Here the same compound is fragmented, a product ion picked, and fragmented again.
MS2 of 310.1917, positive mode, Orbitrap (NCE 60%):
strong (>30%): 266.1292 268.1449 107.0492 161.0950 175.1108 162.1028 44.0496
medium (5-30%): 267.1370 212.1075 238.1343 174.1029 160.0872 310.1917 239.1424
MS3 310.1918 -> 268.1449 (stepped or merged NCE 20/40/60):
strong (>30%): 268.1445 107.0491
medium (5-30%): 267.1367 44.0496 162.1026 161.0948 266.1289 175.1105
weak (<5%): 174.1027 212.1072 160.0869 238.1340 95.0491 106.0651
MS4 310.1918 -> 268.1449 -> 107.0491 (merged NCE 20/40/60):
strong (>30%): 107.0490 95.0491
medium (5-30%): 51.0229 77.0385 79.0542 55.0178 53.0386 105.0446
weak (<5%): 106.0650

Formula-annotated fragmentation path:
C19H24N3O+ -(C3H6)-> C16H18N3O+ -(C9H11N3)-> C7H7O+
Q: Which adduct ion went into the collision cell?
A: [M+H]+
Q: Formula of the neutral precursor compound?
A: C19H23N3O
Q: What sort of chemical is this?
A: Diphenylmethanes
Q: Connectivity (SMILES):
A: CC(C)Oc1ccc(Cc2ccc(NC3=NCCN3)cc2)cc1
